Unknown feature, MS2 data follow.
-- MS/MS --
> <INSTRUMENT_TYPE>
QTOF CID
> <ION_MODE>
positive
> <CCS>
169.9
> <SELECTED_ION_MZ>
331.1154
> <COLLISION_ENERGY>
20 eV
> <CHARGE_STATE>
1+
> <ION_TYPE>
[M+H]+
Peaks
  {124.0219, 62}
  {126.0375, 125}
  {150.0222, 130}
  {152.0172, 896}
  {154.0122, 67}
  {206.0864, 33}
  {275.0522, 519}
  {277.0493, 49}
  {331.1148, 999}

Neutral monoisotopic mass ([M+H]+): 331.1154 - 1.0073 = 330.1081 Da
Filtering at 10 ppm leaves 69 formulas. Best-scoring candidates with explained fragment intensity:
C14H20ClFN4S 0.0 ppm, 59%
C12H16F2N6OS +2.1 ppm, 61%
C14H22N2O3S2 +2.8 ppm, 96%
C10H21F2N4O2PS -2.9 ppm, 63%
C16H21Cl2FN2 +4.7 ppm, 29%
Fragment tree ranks C14H22N2O3S2 first (+2.8 ppm, RDBE 5).
Key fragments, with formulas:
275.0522 C10H15N2O3S2+, loss of butene (C4H8)
206.0864 C8H16NO3S+, loss of C6H7NS
152.0172 C7H6NOS+, loss of C7H17NO2S
150.0222 C4H8NO3S+, loss of C10H15NS
126.0375 C6H8NS+, loss of C8H15NO3S
124.0219 C6H6NS+, loss of C8H17NO3S
Which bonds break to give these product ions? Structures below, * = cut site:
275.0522 *N(CCS(C)(=O)=O)C(=O)c1scnc1C1CC1
206.0864 *C(=O)N(CCS(C)(=O)=O)C(C)(C)C
152.0172 *C(=O)c1scnc1C1CC1
150.0222 *C(=O)N(*)CCS(C)(=O)=O
In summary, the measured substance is CS(=O)(=O)CCN(C(=O)c1scnc1C1CC1)C(C)(C)C, of composition C14H22N2O3S2.
